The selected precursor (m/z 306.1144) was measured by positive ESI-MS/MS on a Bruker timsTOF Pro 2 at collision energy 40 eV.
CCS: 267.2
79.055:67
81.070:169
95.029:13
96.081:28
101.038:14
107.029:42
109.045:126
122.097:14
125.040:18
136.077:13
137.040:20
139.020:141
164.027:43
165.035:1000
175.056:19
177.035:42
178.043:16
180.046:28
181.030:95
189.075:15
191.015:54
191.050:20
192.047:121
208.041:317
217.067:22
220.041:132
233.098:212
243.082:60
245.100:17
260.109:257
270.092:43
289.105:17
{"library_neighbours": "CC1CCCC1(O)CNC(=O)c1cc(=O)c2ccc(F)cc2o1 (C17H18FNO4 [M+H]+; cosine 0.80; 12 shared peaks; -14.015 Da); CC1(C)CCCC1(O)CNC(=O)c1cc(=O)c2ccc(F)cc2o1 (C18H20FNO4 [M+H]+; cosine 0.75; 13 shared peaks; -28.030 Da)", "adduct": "[M+H]+", "formula": "C16H16FNO4", "fragments": "260.109 C15H15FNO2+; 220.041 C11H7FNO3+; 208.041 C10H7FNO3+; 192.047 C10H7FNO2+; 165.035 C9H6FO2+; 109.045 C7H6F+; 81.070 C6H9+; 79.055 C6H7+", "diagnostic_ions": "109.045 = fluorobenzyl", "groups": "amide; alcohol; benzene ring; aryl fluoride", "smiles": "C(NC(=O)c1cc(=O)c2ccc(F)cc2o1)C1(O)CCCC1"}
